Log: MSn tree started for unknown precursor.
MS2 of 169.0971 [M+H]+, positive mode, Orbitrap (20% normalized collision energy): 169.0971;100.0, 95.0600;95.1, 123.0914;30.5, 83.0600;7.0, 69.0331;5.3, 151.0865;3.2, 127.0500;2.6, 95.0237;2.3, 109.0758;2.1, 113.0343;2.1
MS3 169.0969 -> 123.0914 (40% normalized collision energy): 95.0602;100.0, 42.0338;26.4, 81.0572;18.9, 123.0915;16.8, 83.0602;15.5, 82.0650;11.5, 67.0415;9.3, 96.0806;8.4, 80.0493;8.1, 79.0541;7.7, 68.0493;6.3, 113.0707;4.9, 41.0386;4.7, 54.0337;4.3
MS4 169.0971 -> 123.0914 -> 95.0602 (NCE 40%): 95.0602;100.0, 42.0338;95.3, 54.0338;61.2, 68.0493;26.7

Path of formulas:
C8H13N2O2+ -(CH2O2)-> C7H11N2+ -(C2H4)-> C5H7N2+
Q: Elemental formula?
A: C8H12N2O2
Q: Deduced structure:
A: CC(Cc1cnn(C)c1)C(=O)O
